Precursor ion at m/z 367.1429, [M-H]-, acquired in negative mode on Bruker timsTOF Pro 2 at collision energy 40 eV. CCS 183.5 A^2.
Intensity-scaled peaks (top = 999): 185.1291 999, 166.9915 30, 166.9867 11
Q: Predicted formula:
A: C18H25ClN2O4
Q: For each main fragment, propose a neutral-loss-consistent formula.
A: 185.1291 C9H17N2O2-; 166.9915 C8H4ClO2-
Q: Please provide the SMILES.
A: CCN(CC(=O)O)C1CCN(C(=O)Cc2cc(Cl)ccc2OC)CC1
